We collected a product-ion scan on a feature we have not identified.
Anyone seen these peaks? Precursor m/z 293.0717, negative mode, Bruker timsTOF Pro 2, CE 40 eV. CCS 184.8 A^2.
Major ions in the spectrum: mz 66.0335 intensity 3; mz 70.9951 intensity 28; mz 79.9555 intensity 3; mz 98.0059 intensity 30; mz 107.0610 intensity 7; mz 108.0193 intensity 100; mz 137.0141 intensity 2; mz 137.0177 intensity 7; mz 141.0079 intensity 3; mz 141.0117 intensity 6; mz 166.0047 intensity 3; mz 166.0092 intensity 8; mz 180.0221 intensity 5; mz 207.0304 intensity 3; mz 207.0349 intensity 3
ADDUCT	[M-H]-
FORMULA	C12H14N4O3S
SMILES	Cc1ncsc1C(=O)Nc1ccn(C(C)(C)C(=O)O)n1
NAME	2-methyl-2-[3-(4-methyl-1,3-thiazole-5-amido)-1H-pyrazol-1-yl]propanoic acid
